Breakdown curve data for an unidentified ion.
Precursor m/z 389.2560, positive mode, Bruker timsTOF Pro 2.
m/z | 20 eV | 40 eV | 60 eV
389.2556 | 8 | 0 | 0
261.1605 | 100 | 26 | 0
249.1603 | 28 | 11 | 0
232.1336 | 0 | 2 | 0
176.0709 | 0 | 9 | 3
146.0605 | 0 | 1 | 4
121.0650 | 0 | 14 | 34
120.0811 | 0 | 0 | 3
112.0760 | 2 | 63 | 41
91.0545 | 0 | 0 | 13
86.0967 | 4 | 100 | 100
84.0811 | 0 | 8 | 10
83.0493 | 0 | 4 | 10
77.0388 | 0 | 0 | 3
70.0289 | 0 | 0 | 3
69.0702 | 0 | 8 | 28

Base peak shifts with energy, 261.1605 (C15H21N2O2+) first, then 86.0967 (C5H12N+) at the top of the ramp.
Q: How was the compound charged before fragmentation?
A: [M+H]+
Q: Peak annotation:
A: 261.1605 C15H21N2O2+, 249.1603 C14H21N2O2+, 121.0650 C8H9O+, 112.0760 C6H10NO+, 91.0545 C7H7+, 86.0967 C5H12N+, 83.0493 C5H7O+, 69.0702 C5H9+
Q: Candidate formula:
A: C21H32N4O3
Q: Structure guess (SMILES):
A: COc1cc(CNC(=O)N2CCC(C)C2)ccc1CNC(=O)N1CCC(C)C1
